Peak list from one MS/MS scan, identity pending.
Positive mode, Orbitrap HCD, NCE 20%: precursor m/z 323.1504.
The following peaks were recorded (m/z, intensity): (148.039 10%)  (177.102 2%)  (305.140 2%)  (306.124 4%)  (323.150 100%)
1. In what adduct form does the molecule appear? [M+H]+
2. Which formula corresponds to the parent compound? C18H18N4O2
3. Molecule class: Organoheterocyclic compounds > Benzimidazoles
4. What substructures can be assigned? amide; benzene ring; imidazole
5. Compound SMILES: c1ccc(C(N)=O)cc1C(=O)Nc1nc2ccccc2n1CCC
6. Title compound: Takinib
